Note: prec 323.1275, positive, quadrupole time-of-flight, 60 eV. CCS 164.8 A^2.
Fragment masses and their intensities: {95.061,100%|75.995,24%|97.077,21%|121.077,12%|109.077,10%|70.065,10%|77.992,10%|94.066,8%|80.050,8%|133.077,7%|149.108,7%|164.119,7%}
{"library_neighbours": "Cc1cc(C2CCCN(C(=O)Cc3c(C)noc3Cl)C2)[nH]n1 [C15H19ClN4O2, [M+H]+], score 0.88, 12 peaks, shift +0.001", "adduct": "[M+H]+", "candidate_formulas": "C12H19F5O4 (-0.4 ppm), C8H18F4N6OS (+1.0 ppm), C12H22N2O6S (+1.1 ppm), C15H19ClN4O2 (+1.8 ppm); 57 CHNOPSFCl formulas within 10 ppm", "formula": "C15H19ClN4O2", "rdbe": "8", "smiles": "Cc1noc(Cl)c1CC(=O)N1CCCC(c2ccn(C)n2)C1", "name": "2-(5-chloro-3-methyl-1,2-oxazol-4-yl)-1-[3-(1-methyl-1H-pyrazol-3-yl)piperidin-1-yl]ethan-1-one"}
